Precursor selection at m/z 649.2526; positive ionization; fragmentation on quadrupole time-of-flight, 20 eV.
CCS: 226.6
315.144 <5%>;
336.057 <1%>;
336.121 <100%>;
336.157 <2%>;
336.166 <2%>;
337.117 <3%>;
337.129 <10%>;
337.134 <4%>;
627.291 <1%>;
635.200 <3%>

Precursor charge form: [2M+Na]+
What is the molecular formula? C18H19NO4
